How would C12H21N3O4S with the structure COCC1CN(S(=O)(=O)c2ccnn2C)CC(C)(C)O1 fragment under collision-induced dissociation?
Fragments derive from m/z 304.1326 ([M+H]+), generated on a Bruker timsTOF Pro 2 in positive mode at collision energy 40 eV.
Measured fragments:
strong (>30%): 84.0806 [C5H10N+]
medium (5-30%): 145.0075 [C4H5N2O2S+] 97.0393 159.1249 [C8H17NO2+]
weak (<5%): 137.1069 83.0603 [C4H7N2+] 95.0603 82.0530 [C4H6N2+] 81.0446 [C4H5N2+]
Collision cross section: 172.6
